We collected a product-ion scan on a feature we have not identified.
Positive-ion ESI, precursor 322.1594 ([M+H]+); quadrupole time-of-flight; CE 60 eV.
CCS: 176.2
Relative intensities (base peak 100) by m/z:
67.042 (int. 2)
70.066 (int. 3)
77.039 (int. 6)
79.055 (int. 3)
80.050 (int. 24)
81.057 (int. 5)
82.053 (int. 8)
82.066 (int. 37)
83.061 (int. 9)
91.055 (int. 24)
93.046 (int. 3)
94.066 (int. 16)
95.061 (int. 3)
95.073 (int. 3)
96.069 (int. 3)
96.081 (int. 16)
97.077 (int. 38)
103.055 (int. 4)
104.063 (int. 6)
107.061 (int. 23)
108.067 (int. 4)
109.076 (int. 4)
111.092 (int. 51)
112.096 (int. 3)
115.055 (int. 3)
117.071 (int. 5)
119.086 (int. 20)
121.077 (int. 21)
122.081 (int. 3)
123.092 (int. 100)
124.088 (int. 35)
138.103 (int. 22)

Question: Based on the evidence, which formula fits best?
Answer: C16H23N3O2S
Question: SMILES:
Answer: Cc1cc(C)c(S(=O)(=O)NCc2c(C)nn(C)c2C)c(C)c1
